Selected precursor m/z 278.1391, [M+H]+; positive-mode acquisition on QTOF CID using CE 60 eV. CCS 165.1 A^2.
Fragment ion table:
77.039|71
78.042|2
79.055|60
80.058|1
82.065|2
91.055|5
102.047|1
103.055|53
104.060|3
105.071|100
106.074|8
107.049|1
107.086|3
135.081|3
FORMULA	C15H19NO4
SMILES	Cc1cc(C)ccc1OCC(=O)NC1(C(=O)O)CCC1
